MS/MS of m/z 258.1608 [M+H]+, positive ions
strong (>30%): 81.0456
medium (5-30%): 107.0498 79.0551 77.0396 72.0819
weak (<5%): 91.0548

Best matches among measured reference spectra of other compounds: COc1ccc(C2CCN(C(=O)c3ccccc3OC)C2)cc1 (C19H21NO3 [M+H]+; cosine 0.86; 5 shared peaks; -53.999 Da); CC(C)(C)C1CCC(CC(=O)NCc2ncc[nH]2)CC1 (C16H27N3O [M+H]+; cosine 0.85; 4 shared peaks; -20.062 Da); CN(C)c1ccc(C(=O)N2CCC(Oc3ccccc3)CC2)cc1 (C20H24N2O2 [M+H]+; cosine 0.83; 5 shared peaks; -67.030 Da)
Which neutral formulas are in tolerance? C12H20FN3O2 (-1.7 ppm), C15H19N3O (+2.8 ppm), C9H21F2N3O3 (-6.1 ppm), C10H19F4N3 (+7.8 ppm); 8 CHNOPSFCl formulas within 10 ppm
Which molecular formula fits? C15H19N3O
Interpreted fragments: 107.0498 C7H7O+, 81.0456 C4H5N2+, 79.0551 C6H7+, 77.0396 C6H5+, 72.0819 C4H10N+
Groups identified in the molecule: tertiary amine, benzene ring, imidazole
2D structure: CC1(C)CN(Cc2c[nH]cn2)Cc2ccccc2O1
Instrument: Bruker timsTOF Pro 2
Energy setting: 60 eV
CCS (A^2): 157.5
